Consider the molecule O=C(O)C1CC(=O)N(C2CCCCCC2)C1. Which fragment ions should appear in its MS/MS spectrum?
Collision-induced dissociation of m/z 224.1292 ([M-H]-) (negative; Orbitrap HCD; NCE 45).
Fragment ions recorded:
s (30-100%): m/z 224.1286, 194.1180, 180.1387
m (5-30%): m/z 166.1231, 99.0082
w (0-5%): m/z 55.0185
